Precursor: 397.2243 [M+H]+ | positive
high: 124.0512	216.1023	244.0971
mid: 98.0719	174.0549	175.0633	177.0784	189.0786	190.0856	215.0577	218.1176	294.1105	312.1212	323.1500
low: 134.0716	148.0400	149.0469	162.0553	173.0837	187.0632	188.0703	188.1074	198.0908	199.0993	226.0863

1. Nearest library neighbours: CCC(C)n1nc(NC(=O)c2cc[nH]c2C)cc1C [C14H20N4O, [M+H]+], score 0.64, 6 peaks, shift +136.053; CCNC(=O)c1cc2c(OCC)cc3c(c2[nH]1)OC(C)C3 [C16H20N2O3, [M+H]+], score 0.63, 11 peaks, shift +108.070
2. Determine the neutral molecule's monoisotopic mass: 396.2161
3. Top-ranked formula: C22H28N4O3
4. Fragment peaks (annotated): 244.0971 C14H14NO3+; 216.1023 C13H14NO2+; 124.0512 C5H6N3O+
5. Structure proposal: CCOc1cc2c(c3[nH]c(C(=O)Nc4cc(C)nn4C(C)(C)C)cc13)OC(C)C2
6. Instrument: Bruker timsTOF Pro 2
7. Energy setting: 40 eV
8. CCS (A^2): 210.2
